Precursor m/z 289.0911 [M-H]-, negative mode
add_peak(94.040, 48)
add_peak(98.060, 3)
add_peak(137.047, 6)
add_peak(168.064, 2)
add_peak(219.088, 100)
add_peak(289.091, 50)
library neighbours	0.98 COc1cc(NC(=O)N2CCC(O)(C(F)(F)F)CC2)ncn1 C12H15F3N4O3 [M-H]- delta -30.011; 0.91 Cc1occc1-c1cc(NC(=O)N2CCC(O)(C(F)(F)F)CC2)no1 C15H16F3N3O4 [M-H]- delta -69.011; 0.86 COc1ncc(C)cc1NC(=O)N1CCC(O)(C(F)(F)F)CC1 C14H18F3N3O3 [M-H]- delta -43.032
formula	C11H13F3N4O2
fragments	219.088 C10H11N4O2-, 137.047 C5H5N4O-, 98.060 C5H8NO-, 94.040 C4H4N3-
smiles	O=C(Nc1ccncn1)N1CCC(O)(C(F)(F)F)CC1
instrument	Bruker timsTOF Pro 2
collision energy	20 eV
ccs	180.2
